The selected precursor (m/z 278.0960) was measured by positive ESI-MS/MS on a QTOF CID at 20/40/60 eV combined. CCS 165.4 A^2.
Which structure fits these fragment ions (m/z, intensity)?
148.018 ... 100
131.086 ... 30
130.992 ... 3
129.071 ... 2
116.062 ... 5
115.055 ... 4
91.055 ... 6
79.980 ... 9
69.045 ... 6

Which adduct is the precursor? [M+H]+. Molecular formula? C13H15N3O2S. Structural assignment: Cc1ccc2c(c1)CCC2NS(=O)(=O)c1cn[nH]c1.
